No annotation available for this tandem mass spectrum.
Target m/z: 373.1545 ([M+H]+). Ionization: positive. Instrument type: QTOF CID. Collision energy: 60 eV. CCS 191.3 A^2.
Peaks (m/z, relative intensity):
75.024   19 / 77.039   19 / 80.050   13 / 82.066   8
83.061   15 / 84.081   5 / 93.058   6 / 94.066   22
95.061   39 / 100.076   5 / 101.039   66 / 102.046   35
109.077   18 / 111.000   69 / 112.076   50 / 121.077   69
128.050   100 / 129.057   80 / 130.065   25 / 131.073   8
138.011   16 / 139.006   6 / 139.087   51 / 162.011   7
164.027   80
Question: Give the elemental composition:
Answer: C18H21ClN6O
Question: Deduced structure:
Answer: Cc1cnn(CC2CN(Cc3cn(-c4ccc(Cl)cc4)nn3)CCO2)c1
